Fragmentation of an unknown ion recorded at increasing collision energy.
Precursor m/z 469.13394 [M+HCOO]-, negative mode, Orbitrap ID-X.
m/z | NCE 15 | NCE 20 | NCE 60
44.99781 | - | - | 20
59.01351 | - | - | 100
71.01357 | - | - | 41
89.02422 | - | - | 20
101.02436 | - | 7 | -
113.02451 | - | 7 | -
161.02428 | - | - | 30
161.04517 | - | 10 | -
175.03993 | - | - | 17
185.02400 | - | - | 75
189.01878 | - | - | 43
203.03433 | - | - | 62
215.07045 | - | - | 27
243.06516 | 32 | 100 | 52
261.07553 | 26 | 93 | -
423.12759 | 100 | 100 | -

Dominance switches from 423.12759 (C20H23O10-) to 59.01351 (C2H3O2-) across the collision energy range.
1. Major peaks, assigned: 423.12759 C20H23O10-, 261.07553 C14H13O5-, 243.06516 C14H11O4-, 215.07045 C13H11O3-, 203.03433 C11H7O4-, 189.01878 C10H5O4-, 185.02400 C11H5O3-, 175.03993 C10H7O3-
2. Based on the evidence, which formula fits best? C20H24O10
3. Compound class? Furanocoumarins
4. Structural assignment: OCC1OC(OC2c3cc4ccc(=O)oc4cc3OC2C(C)(C)O)C(O)C(O)C1O
